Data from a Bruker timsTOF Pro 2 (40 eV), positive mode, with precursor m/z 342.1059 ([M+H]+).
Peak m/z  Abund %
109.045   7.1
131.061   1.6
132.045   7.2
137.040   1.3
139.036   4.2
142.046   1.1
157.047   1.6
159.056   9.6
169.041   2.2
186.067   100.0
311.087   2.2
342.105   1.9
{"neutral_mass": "341.0976", "formula": "C18H13F2N3O2", "smiles": "OCC(Nc1ncnc2c1oc1ccccc12)c1c(F)cccc1F"}
